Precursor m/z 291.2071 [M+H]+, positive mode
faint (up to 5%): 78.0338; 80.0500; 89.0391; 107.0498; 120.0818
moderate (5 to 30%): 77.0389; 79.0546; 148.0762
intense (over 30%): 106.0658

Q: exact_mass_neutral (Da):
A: 290.1994
Q: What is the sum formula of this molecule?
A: C17H26N2O2
Q: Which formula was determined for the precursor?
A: C17H27N2O2+
Q: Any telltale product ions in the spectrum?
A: 77.0389 = phenyl
Q: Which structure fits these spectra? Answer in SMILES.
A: CC(=O)Nc1cccc(CN(C(C)C)C2CCOCC2)c1
Q: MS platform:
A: Bruker timsTOF Pro 2
Q: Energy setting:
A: 60 eV
Q: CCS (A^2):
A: 169.5
